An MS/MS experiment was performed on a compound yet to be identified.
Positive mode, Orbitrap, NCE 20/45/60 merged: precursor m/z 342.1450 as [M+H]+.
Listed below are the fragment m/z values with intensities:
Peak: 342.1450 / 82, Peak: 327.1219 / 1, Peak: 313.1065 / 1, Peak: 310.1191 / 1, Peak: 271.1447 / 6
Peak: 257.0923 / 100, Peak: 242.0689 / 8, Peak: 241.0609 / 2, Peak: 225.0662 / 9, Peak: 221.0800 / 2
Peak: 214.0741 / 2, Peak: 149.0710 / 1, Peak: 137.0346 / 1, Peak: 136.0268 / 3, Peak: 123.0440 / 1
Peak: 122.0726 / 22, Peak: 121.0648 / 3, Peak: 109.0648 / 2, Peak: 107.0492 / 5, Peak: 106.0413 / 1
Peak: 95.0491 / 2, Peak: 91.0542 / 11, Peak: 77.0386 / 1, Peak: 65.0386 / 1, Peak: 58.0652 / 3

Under [M+H]+, neutral M equals 342.1450 - 1.0073 = 341.1377 Da.
The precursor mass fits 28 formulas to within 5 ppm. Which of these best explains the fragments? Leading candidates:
C18H19N3O4 +0.5 ppm, 100%
C11H19N9O2S -1.5 ppm, 100%
C14H23F3NO3P +2.8 ppm, 95%
C12H20N7O3P +3.5 ppm, 96%
Tie-break: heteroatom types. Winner C18H19N3O4 (+0.5 ppm, RDBE 11); runner-up C11H19N9O2S needs more element kinds.
The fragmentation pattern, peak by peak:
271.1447 C16H19N2O2+, loss of C2HNO2
257.0923 C14H13N2O3+, loss of C4H7NO
242.0689 C13H10N2O3+, loss of C5H10NO
225.0662 C13H9N2O2+, loss of C5H11NO2
136.0268 C6H4N2O2+, loss of C12H16NO2
122.0726 C8H10O+, loss of C10H10N3O3
121.0648 C8H9O+, loss of C10H11N3O3
107.0492 C7H7O+, loss of C11H13N3O3
91.0542 C7H7+, loss of C11H13N3O4
The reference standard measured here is AUT1, C18H19N3O4, CCC1NC(=O)N(c2ccc(Oc3ccc(C)c(OC)c3)nc2)C1=O.
